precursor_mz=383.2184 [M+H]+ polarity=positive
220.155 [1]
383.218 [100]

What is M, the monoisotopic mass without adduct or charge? 382.2117
Which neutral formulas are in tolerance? C12H27F5N6O2 (-1.2 ppm), C20H26N6O2 (-1.6 ppm), C20H28F6 (+4.2 ppm); 31 CHNOPSFCl formulas within 5 ppm
Based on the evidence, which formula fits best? C20H26N6O2
Compound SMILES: COc1cccc(CNC(=O)N2CCN(C3=CC4=NC(C)CN4C=N3)CC2)c1
Name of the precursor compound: N-[(3-METHOXYPHENYL)METHYL]-4-{2-METHYL-2H,3H-IMIDAZO[1,2-C]PYRIMIDIN-7-YL}PIPERAZINE-1-CARBOXAMIDE
Which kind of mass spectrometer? Orbitrap ID-X
Collision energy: NCE 15%
